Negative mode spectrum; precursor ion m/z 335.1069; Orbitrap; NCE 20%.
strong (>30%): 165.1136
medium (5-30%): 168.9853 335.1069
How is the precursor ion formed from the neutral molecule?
[M-H]-
Elemental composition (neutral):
C16H18ClFN4O
Enter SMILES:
Cc1nc(C2CCN(C(=O)Cc3c(F)cccc3Cl)CC2)n[nH]1
What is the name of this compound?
2-(2-CHLORO-6-FLUOROPHENYL)-1-[4-(5-METHYL-4H-1,2,4-TRIAZOL-3-YL)PIPERIDIN-1-YL]ETHAN-1-ONE
